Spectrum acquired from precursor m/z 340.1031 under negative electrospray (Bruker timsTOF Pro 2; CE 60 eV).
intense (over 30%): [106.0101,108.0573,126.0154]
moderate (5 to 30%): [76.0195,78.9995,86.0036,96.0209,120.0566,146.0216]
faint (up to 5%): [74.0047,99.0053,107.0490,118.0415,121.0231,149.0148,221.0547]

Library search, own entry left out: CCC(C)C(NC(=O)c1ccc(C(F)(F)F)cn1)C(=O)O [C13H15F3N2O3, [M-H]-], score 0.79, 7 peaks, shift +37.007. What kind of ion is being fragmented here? [M-H]-. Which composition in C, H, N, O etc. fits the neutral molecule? C14H14F3N5O2. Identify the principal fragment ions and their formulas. 146.0216 C6H3F3N-; 126.0154 C6H2F2N-; 106.0101 C6HFN-; 86.0036 C6N-; 76.0195 C5H2N-. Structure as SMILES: FC(F)(F)c1cccnc1C(=O)NCC1CCOC1c1ncn[nH]1. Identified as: N-{[(2S,3S)-2-(1H-1,2,4-triazol-5-yl)oxolan-3-yl]methyl}-3-(trifluoromethyl)pyridine-2-carboxamide.
